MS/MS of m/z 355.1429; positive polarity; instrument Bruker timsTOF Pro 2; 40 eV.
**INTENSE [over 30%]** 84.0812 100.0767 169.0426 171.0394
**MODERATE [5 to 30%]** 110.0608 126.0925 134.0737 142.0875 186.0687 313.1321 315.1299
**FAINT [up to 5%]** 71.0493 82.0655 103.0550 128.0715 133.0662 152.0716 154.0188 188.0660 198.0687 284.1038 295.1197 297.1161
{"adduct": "[M+H]+", "formula": "C17H23ClN2O4", "smiles": "COc1ccc(CCNC(=O)C2(O)CCCN(C(C)=O)C2)c(Cl)c1"}
